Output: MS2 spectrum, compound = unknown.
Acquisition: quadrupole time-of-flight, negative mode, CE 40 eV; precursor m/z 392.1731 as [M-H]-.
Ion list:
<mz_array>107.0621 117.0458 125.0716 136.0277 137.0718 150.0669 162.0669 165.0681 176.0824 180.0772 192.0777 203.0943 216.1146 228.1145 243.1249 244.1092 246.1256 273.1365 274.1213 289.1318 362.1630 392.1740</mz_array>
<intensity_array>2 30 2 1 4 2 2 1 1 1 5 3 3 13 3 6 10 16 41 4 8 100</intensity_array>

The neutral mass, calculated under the [M-H]- assumption, is 392.1731 + 1.0073 = 393.1804 Da.
81 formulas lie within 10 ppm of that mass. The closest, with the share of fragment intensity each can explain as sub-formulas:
C21H23N5O3 +0.7 ppm, 100%
C18H24FN5O4 -2.2 ppm, 100%
C16H24ClN9O +2.9 ppm, 100%
C15H24N9O2P +3.4 ppm, 100%
Tied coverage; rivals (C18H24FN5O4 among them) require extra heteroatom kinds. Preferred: C21H23N5O3, +0.7 ppm, RDBE 13.
Working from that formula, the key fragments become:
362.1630 C20H20N5O2-, loss of formaldehyde (CH2O)
246.1256 C13H16N3O2-, loss of C8H6N2O
244.1092 C13H14N3O2-, loss of C8H8N2O
228.1145 C13H14N3O-, loss of C8H8N2O2
192.0777 C9H10N3O2-, loss of C12H12N2O
137.0718 C7H9N2O-, loss of C14H13N3O2
117.0458 C7H5N2-, loss of C14H17N3O3
Substructures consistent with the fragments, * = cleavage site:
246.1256 *C1CCN(C(=O)c2c[nH]nc2C2CCOC2)CC1
228.1145 *N1CCC(c2nc(-c3ccccc3)no2)CC1
137.0718 *c1c[nH]nc1C1CCOC1
Output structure O=C(c1c[nH]nc1C1CCOC1)N1CCC(c2nc(-c3ccccc3)no2)CC1, formula C21H23N5O3.
